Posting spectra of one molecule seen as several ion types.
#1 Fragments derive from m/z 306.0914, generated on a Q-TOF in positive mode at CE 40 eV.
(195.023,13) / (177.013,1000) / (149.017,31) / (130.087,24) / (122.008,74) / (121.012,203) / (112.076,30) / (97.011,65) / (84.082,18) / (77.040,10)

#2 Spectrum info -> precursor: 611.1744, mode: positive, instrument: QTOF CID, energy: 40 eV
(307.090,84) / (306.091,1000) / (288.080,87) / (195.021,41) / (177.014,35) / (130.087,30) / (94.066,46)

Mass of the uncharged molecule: 305.0841 from 306.0914 as [M+H]+; 305.0836 from 611.1744 as [2M+H]+.
1. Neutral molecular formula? C14H15N3O3S
2. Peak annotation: from the [2M+H]+ precursor, 306.091 C14H16N3O3S+; 288.080 C14H14N3O2S+; 94.066 C6H8N+
3. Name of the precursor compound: 1-[5-(thiophen-2-yl)-1H-pyrazole-3-carbonyl]piperidine-4-carboxylic acid
4. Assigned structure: O=C(O)C1CCN(C(=O)c2cc(-c3cccs3)[nH]n2)CC1
